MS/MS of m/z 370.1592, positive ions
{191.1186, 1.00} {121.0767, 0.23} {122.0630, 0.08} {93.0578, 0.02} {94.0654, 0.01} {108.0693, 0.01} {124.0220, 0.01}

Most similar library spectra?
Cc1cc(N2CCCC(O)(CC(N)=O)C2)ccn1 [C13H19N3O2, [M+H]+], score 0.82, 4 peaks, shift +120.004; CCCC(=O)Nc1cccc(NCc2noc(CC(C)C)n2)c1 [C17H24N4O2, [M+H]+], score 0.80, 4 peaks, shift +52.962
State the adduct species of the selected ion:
[M+H]+
Top-ranked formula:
C20H23N3O2S
Top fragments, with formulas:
191.1186 C11H15N2O+, 121.0767 C7H9N2+
Structure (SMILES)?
CC(C)C(=O)Nc1ccc(NCC(=O)N2CCSc3ccccc32)cc1
Name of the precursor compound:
N-(4-{[2-(3,4-dihydro-2H-1,4-benzothiazin-4-yl)-2-oxoethyl]amino}phenyl)-2-methylpropanamide
MS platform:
Bruker timsTOF Pro 2
CE:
40 eV
Collision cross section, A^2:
197.9
